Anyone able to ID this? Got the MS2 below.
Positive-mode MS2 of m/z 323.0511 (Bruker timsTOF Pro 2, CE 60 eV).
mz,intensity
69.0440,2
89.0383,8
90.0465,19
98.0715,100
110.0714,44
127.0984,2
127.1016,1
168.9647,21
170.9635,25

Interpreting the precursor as [M+H]+ gives M = 323.0511 - 1.0073, i.e. 322.0438 Da.
The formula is C13H15BrN4O (+2.8 ppm, RDBE 8).
Peak-by-peak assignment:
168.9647 C7H6Br+, loss of C6H10N4O
110.0714 C5H8N3+, loss of C8H8BrNO
98.0715 C4H8N3+, loss of C9H8BrNO
90.0465 C7H6+, loss of C6H10BrN4O
89.0383 C7H5+, loss of C6H11BrN4O
Each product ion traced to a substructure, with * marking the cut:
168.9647 *Cc1cccc(Br)c1
110.0714 *Cc1nnc(C)n1C
98.0715 *c1nnc(C)n1C
90.0465 *Cc1cccc(*)c1
The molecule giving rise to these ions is c1cc(Br)cc(CC(=O)NCc2nnc(C)n2C)c1 (C13H15BrN4O).
